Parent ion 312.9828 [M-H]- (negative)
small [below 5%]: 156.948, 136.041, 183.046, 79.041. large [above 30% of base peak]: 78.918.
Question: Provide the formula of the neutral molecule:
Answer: C11H11BrN2O4
Question: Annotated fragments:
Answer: 78.918 Br-
Question: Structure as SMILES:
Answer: Brc1cnccc1C(=O)N1CCOC(C(=O)O)C1
Question: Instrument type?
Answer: Bruker timsTOF Pro 2
Question: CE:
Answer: 40 eV
Question: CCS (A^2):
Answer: 166.7
